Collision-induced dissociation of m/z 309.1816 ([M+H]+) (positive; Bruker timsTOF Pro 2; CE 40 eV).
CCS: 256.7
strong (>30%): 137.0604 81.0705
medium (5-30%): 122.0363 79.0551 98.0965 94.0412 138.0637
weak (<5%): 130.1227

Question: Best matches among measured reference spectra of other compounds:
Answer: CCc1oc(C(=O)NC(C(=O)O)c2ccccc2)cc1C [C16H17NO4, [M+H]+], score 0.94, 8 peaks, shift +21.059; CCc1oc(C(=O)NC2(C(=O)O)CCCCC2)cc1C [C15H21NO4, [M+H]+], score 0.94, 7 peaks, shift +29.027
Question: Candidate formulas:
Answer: C9H24N8O2S (+0.1 ppm), C16H24N2O4 (+2.3 ppm), C14H29O5P (-3.0 ppm), C16H24F4O (-6.5 ppm); 22 CHNOPSFCl formulas within 10 ppm
Question: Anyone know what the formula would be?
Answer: C16H24N2O4
Question: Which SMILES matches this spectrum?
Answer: COCC1(CNC(=O)NCc2ccc(O)c(OC)c2)CCC1
